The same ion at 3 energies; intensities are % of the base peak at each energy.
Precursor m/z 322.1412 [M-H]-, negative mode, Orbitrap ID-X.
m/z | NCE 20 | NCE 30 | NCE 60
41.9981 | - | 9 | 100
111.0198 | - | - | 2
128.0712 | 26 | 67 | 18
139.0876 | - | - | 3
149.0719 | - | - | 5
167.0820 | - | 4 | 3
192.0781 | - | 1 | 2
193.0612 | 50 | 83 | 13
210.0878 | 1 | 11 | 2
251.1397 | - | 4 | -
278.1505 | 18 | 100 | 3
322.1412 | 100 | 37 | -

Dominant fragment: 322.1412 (C15H20N3O5-) at low energy, 41.9981 (CNO-) at high energy.
- Top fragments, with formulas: 278.1505 C14H20N3O3-, 210.0878 C9H12N3O3-, 193.0612 C9H9N2O3-, 128.0712 C6H10NO2-, 41.9981 CNO-
- Deduce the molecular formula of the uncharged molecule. C15H21N3O5
- Give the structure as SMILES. CC1(C(=O)O)CCN(C(=O)C2CCC3(CC2)NC(=O)NC3=O)C1
